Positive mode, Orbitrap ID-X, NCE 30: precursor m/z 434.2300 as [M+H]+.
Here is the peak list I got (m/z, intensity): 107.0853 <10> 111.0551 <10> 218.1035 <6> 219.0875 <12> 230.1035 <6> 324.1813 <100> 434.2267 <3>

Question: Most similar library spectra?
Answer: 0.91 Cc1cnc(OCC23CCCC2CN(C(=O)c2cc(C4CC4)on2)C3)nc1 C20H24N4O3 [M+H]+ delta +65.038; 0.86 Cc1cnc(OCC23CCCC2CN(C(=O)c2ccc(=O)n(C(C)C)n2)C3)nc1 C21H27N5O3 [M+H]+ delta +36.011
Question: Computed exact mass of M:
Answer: 433.2226
Question: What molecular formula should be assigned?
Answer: C23H27N7O2
Question: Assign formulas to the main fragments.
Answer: 324.1813 C18H22N5O+, 111.0551 C5H7N2O+, 107.0853 C8H11+
Question: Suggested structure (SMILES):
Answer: Cc1cc(C)nn1-c1ccc(C(=O)N2CC3CCCC3(COc3ncc(C)cn3)C2)nn1
